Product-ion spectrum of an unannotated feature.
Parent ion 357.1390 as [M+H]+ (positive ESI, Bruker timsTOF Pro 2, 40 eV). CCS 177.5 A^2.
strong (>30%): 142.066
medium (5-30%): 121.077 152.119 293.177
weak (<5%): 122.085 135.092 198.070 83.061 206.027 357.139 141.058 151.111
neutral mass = 356.1307
precursor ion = C18H21N4O2S+
fragments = 152.119 C8H14N3+, 142.066 C10H8N+, 135.092 C8H11N2+, 122.085 C7H10N2+, 121.077 C7H9N2+
formula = C18H20N4O2S
rdbe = 11
groups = sulfonamide; benzene ring; pyridine; imidazole
smiles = N(CC1CCn2ccnc2C1)S(=O)(=O)Cc1cccc2cccnc12
